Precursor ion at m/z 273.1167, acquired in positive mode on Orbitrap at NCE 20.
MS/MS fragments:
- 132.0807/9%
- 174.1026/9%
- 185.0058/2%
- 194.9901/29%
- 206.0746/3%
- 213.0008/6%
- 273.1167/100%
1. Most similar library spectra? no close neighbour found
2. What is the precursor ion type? [M+H]+
3. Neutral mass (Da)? 272.1096
4. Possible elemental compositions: C14H16N4S (-0.5 ppm), C13H18ClFN2O (+0.9 ppm), C11H14F2N4O2 (+3.5 ppm), C13H20O4S (+4.4 ppm), C11H17FN4OS (-4.7 ppm); 12 CHNOPSFCl formulas within 5 ppm
5. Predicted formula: C14H16N4S
6. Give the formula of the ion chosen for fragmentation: C14H17N4S+
7. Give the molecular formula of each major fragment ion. 132.0807 C9H10N+
8. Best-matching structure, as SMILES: c1cncc(C2CCCN2c2nc(C3CC3)ns2)c1
